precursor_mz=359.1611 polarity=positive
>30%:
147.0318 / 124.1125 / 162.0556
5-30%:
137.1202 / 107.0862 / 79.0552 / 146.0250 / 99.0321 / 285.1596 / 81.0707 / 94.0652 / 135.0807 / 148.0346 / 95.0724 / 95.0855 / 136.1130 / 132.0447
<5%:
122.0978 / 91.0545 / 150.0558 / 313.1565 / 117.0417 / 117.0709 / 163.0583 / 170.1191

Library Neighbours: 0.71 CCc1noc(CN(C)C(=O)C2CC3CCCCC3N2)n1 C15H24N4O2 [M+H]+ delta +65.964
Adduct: [M+H]+
Formula: C19H22N2O5
Groups: carboxylic acid, amide, methoxy, nitrile, benzene ring, pyrrolidine
Smiles: COc1cc(C#N)ccc1OCC(=O)N1C(C(=O)O)CC2CCCCC21
Name: 1-[2-(4-cyano-2-methoxyphenoxy)acetyl]-octahydro-1H-indole-2-carboxylic acid
Instrument: Bruker timsTOF Pro 2
Collision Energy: 40 eV
Ccs: 189.0
